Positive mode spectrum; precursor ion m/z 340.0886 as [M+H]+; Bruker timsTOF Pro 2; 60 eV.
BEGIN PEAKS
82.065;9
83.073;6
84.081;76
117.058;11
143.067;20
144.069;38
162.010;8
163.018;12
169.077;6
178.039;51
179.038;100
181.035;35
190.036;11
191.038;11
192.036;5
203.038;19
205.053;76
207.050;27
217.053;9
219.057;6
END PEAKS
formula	C15H18ClN3O2S
smiles	CS(=O)(=O)N1CCC(Nc2ccnc3ccc(Cl)cc23)CC1
name	6-chloro-N-(1-methanesulfonylpiperidin-4-yl)quinolin-4-amine
